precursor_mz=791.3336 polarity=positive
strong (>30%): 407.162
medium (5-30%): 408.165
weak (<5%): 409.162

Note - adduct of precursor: [2M+Na]+
Anyone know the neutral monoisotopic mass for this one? 384.1719
Predicted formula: C18H28N2O5S
Which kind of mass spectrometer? Bruker timsTOF Pro 2
CE: 20 eV
Collision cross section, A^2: 280.3
